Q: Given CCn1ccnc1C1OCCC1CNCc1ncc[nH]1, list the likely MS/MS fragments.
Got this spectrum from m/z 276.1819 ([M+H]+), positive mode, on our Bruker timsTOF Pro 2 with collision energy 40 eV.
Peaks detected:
69.045	3	C3H5N2+
81.045	26	C4H5N2+
84.081	4	C5H10N+
97.076	14	C5H9N2+
109.076	11	C6H9N2+
110.072	3	C5H8N3+
112.076	10	C6H10NO+
121.076	16	C7H9N2+
123.056	8	C6H7N2O+
135.093	3	C8H11N2+
136.100	12	C8H12N2+
137.108	26	C8H13N2+
148.101	2	C9H12N2+
149.108	25	C9H13N2+
151.086	3	C8H11N2O+
165.103	40	C9H13N2O+
167.119	100	C9H15N2O+
179.118	30	C10H15N2O+
208.145	7	C11H18N3O+
CCS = 160.8
